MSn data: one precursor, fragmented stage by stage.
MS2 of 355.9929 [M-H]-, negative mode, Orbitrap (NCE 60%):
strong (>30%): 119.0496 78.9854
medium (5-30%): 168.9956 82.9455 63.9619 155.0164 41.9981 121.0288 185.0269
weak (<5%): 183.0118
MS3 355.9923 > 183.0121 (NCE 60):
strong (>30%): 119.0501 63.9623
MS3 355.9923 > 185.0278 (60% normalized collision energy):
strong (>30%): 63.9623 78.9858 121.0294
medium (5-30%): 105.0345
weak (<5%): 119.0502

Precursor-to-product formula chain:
C12H13Cl2FNO4S- -(C4H6Cl2FNO)-> C8H7O3S-
C12H13Cl2FNO4S- -(C4H4Cl2FNO)-> C8H9O3S-
{"formula": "C12H14Cl2FNO4S", "class": "Benzene and substituted derivatives / Benzenesulfonyl compounds", "name": "Florfenicol", "smiles": "C(O)(c1ccc(S(C)(=O)=O)cc1)C(CF)NC(=O)C(Cl)Cl"}
